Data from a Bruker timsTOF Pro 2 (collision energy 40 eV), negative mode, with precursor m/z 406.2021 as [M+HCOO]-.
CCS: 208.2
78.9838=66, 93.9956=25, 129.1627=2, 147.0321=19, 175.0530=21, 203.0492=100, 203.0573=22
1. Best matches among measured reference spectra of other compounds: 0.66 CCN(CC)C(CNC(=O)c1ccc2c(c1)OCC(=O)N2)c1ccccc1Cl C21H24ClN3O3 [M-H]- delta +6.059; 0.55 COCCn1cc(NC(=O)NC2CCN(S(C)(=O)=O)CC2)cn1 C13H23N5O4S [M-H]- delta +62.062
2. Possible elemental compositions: C16H31N3O4S (+1.0 ppm), C16H29ClFN5O (-1.6 ppm), C11H26F3N7O3 (-2.8 ppm), C16H31F4NOS (-6.5 ppm); 34 CHNOPSFCl formulas within 10 ppm
3. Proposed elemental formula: C16H31N3O4S
4. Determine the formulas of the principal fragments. 203.0492 C7H11N2O3S-; 93.9956 CH4NO2S-
5. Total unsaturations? 3
6. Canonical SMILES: C1CC(OCCC)CCCN1C(=O)NCC1CCN(S(C)(=O)=O)C1
7. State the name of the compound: N-[(1-methanesulfonylpyrrolidin-3-yl)methyl]-4-propoxyazepane-1-carboxamide
